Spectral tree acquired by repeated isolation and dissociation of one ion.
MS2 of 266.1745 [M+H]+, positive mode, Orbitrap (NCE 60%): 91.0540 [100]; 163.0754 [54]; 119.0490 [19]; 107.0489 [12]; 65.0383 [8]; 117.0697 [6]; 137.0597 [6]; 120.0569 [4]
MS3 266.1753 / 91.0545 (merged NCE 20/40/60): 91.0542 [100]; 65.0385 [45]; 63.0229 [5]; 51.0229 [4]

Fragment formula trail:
C15H24NO3+, minus C8H17NO3 gives C7H7+
Question: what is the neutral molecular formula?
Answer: C15H23NO3
Question: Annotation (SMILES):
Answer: C1COc2cc(C(C)NCC(O)C(C)C)ccc2O1
